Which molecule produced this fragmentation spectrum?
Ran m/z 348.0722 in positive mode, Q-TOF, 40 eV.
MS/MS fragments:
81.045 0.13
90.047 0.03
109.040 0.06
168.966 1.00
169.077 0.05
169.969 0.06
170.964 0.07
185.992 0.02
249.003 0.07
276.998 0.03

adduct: [M+H]+
formula: C16H18BrN3O
smiles: O=C(Cc1ccn[nH]1)N(Cc1cccc(Br)c1)CC1CC1
